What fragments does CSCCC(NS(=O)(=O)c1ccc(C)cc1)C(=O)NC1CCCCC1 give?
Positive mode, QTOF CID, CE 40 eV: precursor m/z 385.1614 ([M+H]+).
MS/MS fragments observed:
61.011   6 / 83.086   9 /
91.054   47 / 99.056   100 /
100.112   10 / 102.038   13 /
104.053   13 / 155.017   49 /
210.058   12 / 255.080   42 /
258.062   11 / 337.158   7
CCS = 193.0
